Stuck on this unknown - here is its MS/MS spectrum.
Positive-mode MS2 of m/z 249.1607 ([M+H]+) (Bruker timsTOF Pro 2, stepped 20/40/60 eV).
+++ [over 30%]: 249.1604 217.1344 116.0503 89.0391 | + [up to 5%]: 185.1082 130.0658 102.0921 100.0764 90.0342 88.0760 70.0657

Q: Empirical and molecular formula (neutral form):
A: C14H20N2O2
Q: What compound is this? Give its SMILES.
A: COCCN(CCOC)Cc1cccc(C#N)c1
